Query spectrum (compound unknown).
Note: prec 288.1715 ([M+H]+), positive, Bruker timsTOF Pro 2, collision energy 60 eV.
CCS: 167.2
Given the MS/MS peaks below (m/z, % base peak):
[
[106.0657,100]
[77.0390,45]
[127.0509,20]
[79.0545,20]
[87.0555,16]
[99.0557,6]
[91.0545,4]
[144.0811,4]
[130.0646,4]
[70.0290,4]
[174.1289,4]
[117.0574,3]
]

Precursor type [M+H]+; M(neutral) = 288.1715 - 1.0073 = 287.1642 Da.
Within 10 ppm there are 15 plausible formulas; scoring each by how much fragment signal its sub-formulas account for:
C13H22FN3O3 -1.0 ppm, 95%
C16H21N3O2 +2.9 ppm, 100%
C11H22ClN7 +5.9 ppm, 89%
C9H18FN9O +8.3 ppm, 90%
C13H25N3O2S -8.8 ppm, 93%
Best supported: C16H21N3O2, mass error +2.9 ppm, RDBE 8.
Formulas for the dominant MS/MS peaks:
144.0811 C10H10N+, loss of C6H12N2O2
130.0646 C9H8N+, loss of C7H14N2O2
127.0509 C5H7N2O2+, loss of C11H15N
106.0657 C7H8N+, loss of C9H14N2O2
99.0557 C4H7N2O+, loss of C12H15NO
91.0545 C7H7+, loss of C9H15N3O2
87.0555 C3H7N2O+, loss of C13H15NO
79.0545 C6H7+, loss of C10H15N3O2
77.0390 C6H5+, loss of C10H17N3O2; phenyl
Conclusion: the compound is O=C(CN(CC1CCC1)c1ccccc1)N1CCNC1=O, formula C16H21N3O2.
